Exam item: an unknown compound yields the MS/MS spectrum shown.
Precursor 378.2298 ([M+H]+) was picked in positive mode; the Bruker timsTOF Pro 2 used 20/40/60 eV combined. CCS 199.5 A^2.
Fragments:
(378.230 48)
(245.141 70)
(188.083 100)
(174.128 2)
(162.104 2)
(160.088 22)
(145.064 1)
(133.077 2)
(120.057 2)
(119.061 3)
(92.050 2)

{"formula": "C22H27N5O", "smiles": "Cc1nc2c(cc1C(=O)NCC(C)N1CCc3ccccc3C1)c(C)nn2C"}
